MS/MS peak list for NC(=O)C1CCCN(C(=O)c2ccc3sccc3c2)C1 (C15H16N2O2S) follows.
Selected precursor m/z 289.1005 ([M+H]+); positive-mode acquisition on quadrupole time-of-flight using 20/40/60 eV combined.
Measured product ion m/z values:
89.0390/11,133.0111/55 C8H5S+,161.0061/100 C9H5OS+,272.0745/21 C15H14NO2S+,289.1008/12 C15H17N2O2S+
